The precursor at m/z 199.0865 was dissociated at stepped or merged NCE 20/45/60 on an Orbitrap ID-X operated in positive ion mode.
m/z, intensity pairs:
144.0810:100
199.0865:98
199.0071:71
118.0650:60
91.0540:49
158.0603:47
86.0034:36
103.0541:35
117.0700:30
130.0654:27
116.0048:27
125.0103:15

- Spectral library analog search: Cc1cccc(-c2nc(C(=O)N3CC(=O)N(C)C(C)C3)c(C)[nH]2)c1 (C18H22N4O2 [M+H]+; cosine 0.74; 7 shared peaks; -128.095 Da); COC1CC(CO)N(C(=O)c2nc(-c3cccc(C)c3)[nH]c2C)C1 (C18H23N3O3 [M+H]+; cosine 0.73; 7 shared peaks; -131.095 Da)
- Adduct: [M+H-H2O]+
- Which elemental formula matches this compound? C12H12N2O2
- Rings/DBs: 8
- Structure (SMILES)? c1(-c2cccc(C)c2)nc(C(=O)O)c(C)[nH]1
